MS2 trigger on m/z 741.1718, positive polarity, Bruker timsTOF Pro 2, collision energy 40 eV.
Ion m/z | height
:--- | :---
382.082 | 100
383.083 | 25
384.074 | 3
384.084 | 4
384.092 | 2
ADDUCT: [2M+Na]+
FORMULA: C15H16F3N3O2S
RDBE: 8
